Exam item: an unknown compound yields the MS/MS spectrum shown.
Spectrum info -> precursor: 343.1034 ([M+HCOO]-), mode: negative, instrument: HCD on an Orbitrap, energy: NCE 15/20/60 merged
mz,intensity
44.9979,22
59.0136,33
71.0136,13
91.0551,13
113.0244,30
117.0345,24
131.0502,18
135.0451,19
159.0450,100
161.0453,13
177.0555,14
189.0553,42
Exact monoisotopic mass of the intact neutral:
298.1053
Can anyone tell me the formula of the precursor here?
C15H19O9-
Fragmentation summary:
189.0553 C11H9O3-, 159.0450 C10H7O2-, 135.0451 C8H7O2-, 131.0502 C9H7O-, 117.0345 C8H5O-, 113.0244 C5H5O3-, 59.0136 C2H3O2-, 44.9979 CHO2-
What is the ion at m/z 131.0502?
C9H7O-
Anyone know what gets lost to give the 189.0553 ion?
C4H10O6
What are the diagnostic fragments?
113.0244 = hexuronic-acid or hexose ring fragment, 59.0136 = acetate or sugar cross-ring ion
MolecularFormula:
C14H18O7
Unsaturation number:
6
Classification:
Carbohydrates and carbohydrate conjugates
Identify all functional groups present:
ester, alcohol, benzene ring
Give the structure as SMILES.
O=C(Cc1ccccc1)OC1C(O)OC(CO)C(O)C1O
